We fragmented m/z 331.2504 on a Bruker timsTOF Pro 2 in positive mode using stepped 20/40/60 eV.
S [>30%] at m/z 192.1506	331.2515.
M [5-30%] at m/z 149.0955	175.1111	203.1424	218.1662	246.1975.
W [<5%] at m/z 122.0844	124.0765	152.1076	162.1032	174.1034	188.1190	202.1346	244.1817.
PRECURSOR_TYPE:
[M+H]+
Give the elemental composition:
C19H30N4O
Name:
1-{1-[4,6-dimethyl-5-(2-methylpropyl)pyrimidin-2-yl]piperidin-4-yl}pyrrolidin-2-one
In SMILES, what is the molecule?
Cc1nc(N2CCC(N3CCCC3=O)CC2)nc(C)c1CC(C)C
